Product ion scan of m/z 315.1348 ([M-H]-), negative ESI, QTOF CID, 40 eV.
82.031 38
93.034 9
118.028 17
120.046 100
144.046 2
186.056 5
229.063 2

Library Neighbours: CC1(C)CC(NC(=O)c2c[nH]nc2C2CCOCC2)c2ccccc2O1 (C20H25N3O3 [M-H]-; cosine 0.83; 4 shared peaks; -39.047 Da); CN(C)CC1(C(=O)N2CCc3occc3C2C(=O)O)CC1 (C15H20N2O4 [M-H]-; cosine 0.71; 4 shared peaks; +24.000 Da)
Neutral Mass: 316.1423
Formula: C17H20N2O4
Groups: amide, alcohol, benzene ring
Smiles: Cc1onc(CO)c1C(=O)NC1CC(C)(C)Oc2ccccc21
